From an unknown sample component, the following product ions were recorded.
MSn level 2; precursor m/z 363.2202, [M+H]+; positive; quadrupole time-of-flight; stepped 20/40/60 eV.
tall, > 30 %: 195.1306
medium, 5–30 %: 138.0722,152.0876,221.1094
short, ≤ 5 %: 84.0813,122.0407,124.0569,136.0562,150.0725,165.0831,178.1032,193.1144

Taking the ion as [M+H]+, the neutral mass is 363.2202 - 1.0073 = 362.2129 Da.
36 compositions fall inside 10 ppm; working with C19H27FN4O2 (+3.1 ppm; RDBE 8).
Fragment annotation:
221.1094 C12H14FN2O+, loss of C7H14N2O
195.1306 C11H16FN2+, loss of C8H12N2O2
165.0831 C9H10FN2+, loss of C10H18N2O2
152.0876 C9H11FN+, loss of C10H17N3O2
138.0722 C8H9FN+, loss of C11H19N3O2
Structure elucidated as CC(=O)N1CCC(NC(=O)N2CCN(c3ccccc3F)CC2C)CC1; its formula is C19H27FN4O2.
